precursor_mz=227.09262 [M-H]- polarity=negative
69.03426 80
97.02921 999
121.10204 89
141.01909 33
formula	C11H16O5
fragments	141.01909 C6H5O4-, 121.10204 C9H13-, 97.02921 C5H5O2-, 69.03426 C4H5O-
class	Furanones
name	Aspertamarinoic acid
smiles	CCCCC(O)C1OC(=O)C(C)=C1C(=O)O
instrument	Orbitrap ID-X
collision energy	NCE 30%
